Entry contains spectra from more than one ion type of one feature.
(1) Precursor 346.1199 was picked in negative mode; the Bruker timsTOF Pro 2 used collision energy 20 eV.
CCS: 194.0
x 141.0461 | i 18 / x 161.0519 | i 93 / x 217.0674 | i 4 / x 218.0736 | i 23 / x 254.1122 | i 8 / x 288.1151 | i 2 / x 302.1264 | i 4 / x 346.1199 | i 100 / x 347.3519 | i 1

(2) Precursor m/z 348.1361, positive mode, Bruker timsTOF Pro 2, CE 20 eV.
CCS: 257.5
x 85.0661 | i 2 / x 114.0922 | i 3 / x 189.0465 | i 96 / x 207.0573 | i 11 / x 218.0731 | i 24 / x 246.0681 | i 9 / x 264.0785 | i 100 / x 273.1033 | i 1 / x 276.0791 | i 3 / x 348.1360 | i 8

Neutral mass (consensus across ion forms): 347.1272 from 346.1199 as [M-H]-; 347.1288 from 348.1361 as [M+H]+
- What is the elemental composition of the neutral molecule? C17H18FN3O4
- For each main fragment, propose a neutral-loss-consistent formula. from the [M-H]- precursor, 254.1122 C15H13FN3-, 218.0736 C11H9FN3O-, 161.0519 C9H6FN2-, 141.0461 C9H5N2-
- What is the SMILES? O=C(O)CN(C(=O)c1ccn(-c2ccccc2F)n1)C1CCOCC1
